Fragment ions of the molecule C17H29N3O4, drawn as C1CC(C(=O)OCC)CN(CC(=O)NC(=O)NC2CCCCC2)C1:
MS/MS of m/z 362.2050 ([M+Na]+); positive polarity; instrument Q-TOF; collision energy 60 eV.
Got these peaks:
170.1183, 100% [C9H16NO2+] / 142.0872, 50% [C7H12NO2+] / 99.0447, 26% [C5H7O2+] / 127.0764, 11% [C7H11O2+] / 124.0784, 2%
Ion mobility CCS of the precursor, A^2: 196.5
